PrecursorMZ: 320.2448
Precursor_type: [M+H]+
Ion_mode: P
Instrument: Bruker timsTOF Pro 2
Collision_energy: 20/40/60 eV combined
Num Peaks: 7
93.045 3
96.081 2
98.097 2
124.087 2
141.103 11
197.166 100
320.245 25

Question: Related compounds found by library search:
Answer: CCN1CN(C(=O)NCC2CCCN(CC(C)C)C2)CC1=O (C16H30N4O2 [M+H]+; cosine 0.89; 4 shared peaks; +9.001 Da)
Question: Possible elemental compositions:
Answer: C17H29N5O (+1.0 ppm), C17H37NS2 (+2.4 ppm), C15H34N3O2P (-4.2 ppm), C17H34FNOS (+9.4 ppm); 8 CHNOPSFCl formulas within 10 ppm
Question: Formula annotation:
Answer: C17H29N5O
Question: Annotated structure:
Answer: CC(C)CN1CCCC(CNC(=O)N(C)Cc2cnccn2)C1
Question: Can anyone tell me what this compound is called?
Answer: 1-methyl-3-{[1-(2-methylpropyl)piperidin-3-yl]methyl}-1-[(pyrazin-2-yl)methyl]urea
